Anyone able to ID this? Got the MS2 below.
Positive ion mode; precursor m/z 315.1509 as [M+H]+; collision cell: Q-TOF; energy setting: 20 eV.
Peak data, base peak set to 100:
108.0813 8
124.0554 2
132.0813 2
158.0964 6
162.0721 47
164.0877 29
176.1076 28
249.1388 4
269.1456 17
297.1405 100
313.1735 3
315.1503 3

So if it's [M+H]+, the molecule itself is 315.1509 - 1.0073 = 314.1436 Da.
Candidates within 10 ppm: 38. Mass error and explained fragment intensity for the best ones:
C18H19FN2O2 +1.8 ppm, 99%
C15H20F2N2O3 -1.8 ppm, 99%
C8H17F3N8O2 +3.1 ppm, 98%
C13H22N4O3S +7.5 ppm, 99%
No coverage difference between C18H19FN2O2 and C15H20F2N2O3 was observed; formula = C18H19FN2O2 (+1.8 ppm, RDBE 10).
Assign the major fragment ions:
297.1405 C18H18FN2O+, loss of water (H2O)
269.1456 C17H18FN2+, loss of CH2O2
249.1388 C17H17N2+, loss of CH3FO2
176.1076 C11H14NO+, loss of C7H6FNO
164.0877 C10H11FN+, loss of C8H9NO2
162.0721 C10H9FN+, loss of C8H11NO2
158.0964 C11H12N+, loss of C7H8FNO2
108.0813 C7H10N+, loss of C11H10FNO2
Suggested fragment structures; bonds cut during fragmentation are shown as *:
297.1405 *Cc1cccc(NC2CCCN(c3ccccc3F)C2=O)c1
176.1076 *CCCC(*)Nc1cccc(CO)c1
108.0813 *Cc1cccc(N*)c1
The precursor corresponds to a C18H19FN2O2 species with structure c1(CO)cccc(NC2CCCN(c3ccccc3F)C2=O)c1.
